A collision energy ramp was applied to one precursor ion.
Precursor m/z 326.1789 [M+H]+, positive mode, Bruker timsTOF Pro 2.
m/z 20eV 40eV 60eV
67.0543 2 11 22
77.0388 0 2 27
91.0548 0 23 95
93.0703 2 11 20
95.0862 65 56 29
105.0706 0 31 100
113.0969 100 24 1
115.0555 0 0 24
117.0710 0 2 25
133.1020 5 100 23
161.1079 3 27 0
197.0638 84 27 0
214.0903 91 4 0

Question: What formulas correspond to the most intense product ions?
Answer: 214.0903 C10H16NO2S+; 197.0638 C10H13O2S+; 133.1020 C10H13+; 117.0710 C9H9+; 115.0555 C9H7+; 113.0969 C7H13O+; 95.0862 C7H11+; 93.0703 C7H9+
Question: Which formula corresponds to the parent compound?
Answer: C17H27NO3S
Question: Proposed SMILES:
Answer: CC(NS(=O)(=O)c1ccc(C(C)(C)C)cc1)C1CCOCC1
